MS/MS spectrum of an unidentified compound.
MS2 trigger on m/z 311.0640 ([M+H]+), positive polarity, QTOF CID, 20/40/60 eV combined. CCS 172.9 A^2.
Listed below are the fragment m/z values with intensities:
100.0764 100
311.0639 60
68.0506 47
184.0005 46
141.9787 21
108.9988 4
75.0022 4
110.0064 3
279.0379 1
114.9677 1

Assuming [M+H]+, subtracting the adduct gives 311.0640 - 1.0073 = 310.0567 Da for the neutral.
Within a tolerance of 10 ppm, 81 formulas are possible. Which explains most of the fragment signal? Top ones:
C9H15FN4O3S2 -0.8 ppm, 100%
C10H19N2O3PS2 -2.4 ppm, 100%
C12H14N4O2S2 +2.9 ppm, 100%
Tie-break: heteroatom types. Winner C12H14N4O2S2 (+2.9 ppm, RDBE 8); runner-up C9H15FN4O3S2 needs more element kinds.
Fragment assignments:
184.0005 C6H6N3S2+, loss of C6H9NO2
100.0764 C5H10NO+, loss of C7H5N3OS2
68.0506 C4H6N+, loss of C8H9N3O2S2
Possible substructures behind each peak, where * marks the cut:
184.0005 *Nc1nc(-c2cccs2)ns1
100.0764 *C1CC(OC)CN1
68.0506 *C1CNC(*)C1
Identified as COC1CNC(C(=O)Nc2nc(-c3cccs3)ns2)C1 (molecular formula C12H14N4O2S2).
